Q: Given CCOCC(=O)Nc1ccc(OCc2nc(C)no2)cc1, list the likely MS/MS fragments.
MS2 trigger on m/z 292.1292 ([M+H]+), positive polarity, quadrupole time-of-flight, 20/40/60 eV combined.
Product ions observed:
218.093 (999, C11H12N3O2+), 107.050 (583, C7H7O+), 120.045 (506, C7H6NO+), 151.063 (475, C8H9NO2+), 292.129 (471, C14H18N3O4+), 195.090 (460), 108.047 (451), 109.052 (391, C6H7NO+), 121.052 (325, C7H7NO+), 122.060 (304, C7H8NO+), 149.048 (207, C8H7NO2+), 98.048 (181, C4H6N2O+), 148.040 (172, C8H6NO2+), 99.055 (152, C4H7N2O+), 77.039 (146, C6H5+), 149.071 (146, C8H9N2O+)
CCS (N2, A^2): 173.6
